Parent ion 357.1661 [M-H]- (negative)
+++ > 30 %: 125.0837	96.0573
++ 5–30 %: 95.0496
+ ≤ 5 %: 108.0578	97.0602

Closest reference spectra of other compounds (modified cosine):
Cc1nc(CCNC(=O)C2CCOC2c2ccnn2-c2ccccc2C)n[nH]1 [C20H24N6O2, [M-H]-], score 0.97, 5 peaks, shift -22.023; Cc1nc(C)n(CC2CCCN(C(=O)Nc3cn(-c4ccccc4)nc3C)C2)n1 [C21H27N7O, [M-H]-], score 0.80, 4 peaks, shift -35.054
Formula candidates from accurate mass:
C15H21F3N6O (+1.3 ppm), C13H26N8S2 (+3.3 ppm), C17H30ClF3S (+7.0 ppm), C12H25F3N6OS (-8.1 ppm), C14H23FN6O4 (-8.7 ppm); 66 CHNOPSFCl formulas within 10 ppm
What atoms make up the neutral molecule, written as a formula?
C15H21F3N6O
MS2 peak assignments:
125.0837 C5H9N4-
In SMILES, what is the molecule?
Cc1nc(CCNC(=O)C(C)c2c(C)nn(CC(F)(F)F)c2C)n[nH]1
Which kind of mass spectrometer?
Bruker timsTOF Pro 2
Which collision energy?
60 eV
CCS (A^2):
177.2
